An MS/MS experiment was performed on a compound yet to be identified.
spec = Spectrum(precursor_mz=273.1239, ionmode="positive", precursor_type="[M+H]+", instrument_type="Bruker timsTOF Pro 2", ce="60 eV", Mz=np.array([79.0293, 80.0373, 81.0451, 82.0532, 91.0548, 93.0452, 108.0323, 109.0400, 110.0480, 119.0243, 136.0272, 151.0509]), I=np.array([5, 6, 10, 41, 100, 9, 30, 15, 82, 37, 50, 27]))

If [M+H]+ is correct, the neutral compound is 273.1239 - 1.0073 = 272.1166 Da.
Mass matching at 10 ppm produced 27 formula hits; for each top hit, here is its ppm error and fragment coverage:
C15H16N2O3 +2.0 ppm, 100%
C12H17FN2O4 -2.2 ppm, 91%
C10H17ClN6O +5.1 ppm, 91%
C9H17N6O2P +5.7 ppm, 100%
C8H13FN8O2 +7.6 ppm, 100%
Result: C15H16N2O3 (+2.0 ppm, RDBE 9). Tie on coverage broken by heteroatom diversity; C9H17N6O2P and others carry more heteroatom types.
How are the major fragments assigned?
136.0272 C6H4N2O2+, loss of C9H13O
119.0243 C6H3N2O+, loss of C9H14O2
110.0480 C5H6N2O+, loss of C10H11O2
91.0548 C7H7+, loss of C8H10N2O3; benzyl/tropylium
82.0532 C4H6N2+, loss of C11H11O3
Annotated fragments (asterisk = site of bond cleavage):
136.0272 *Oc1ccc(NC(*)=O)cn1
119.0243 *C(=O)Nc1ccc(*)nc1
110.0480 *Nc1ccc(O*)nc1
91.0548 *Cc1ccccc1*
This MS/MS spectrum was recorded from COc1ccc(NC(=O)Cc2ccccc2OC)cn1, which has the formula C15H16N2O3.
